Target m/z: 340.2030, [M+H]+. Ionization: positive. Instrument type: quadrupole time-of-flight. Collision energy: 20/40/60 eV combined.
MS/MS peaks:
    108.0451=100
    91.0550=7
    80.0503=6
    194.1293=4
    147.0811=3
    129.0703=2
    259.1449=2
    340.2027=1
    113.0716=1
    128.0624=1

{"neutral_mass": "339.1947", "precursor_ion": "C20H26N3O2+", "fragments": "108.0451 C6H6NO+; 91.0550 C7H7+; 80.0503 C5H6N+", "diagnostic_ions": "91.0550 = benzyl/tropylium", "formula": "C20H25N3O2", "rdbe": "10", "groups": "amide, benzene ring, piperazine", "smiles": "Cn1cccc1C(=O)N1CCN(C(=O)CCCc2ccccc2)CC1", "name": "1-[4-(1-methyl-1H-pyrrole-2-carbonyl)piperazin-1-yl]-4-phenylbutan-1-one"}
